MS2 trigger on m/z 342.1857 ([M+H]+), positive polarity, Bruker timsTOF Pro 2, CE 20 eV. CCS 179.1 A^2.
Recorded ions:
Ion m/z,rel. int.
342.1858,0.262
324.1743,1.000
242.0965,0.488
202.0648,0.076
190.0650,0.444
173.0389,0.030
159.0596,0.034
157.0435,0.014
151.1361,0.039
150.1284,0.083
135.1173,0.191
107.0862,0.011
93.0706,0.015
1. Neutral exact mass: 341.1773
2. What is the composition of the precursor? C16H28N3O3S+
3. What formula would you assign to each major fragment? 324.1743 C16H26N3O2S+, 242.0965 C10H16N3O2S+, 202.0648 C7H12N3O2S+, 151.1361 C10H17N+, 150.1284 C10H16N+, 135.1173 C10H15+
4. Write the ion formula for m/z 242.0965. C10H16N3O2S+
5. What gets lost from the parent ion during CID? H2O (water) to 324.1743
6. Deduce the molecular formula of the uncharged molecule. C16H27N3O3S
7. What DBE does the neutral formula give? 5
8. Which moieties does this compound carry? alcohol, sulfonamide, pyrrolidine, imidazole
9. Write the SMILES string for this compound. CC(C)n1cnc(S(=O)(=O)N2CCCC2C2CCCCC2O)c1
